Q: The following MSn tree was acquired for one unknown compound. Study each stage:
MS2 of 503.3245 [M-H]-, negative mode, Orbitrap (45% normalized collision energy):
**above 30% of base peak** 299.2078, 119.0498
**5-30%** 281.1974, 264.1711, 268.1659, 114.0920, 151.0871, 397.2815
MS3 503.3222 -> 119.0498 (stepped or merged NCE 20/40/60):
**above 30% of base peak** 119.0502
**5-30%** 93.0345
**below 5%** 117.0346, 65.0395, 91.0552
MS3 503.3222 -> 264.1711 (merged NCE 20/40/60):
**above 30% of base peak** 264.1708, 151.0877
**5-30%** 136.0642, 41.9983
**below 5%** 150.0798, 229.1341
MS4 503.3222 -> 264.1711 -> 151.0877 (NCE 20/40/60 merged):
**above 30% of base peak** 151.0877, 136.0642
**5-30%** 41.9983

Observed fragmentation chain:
C27H43N4O5- -(C19H36N4O4)-> C8H7O-
C27H43N4O5- -(C13H21NO3)-> C14H22N3O2- -(C6H11NO)-> C8H11N2O-
formula	C27H44N4O5
smiles	CCCCCC(=O)NC(Cc1ccc(O)cc1)C(=O)NC(C(=O)NCCCCCC(N)=O)C(C)CC
name	dihexa
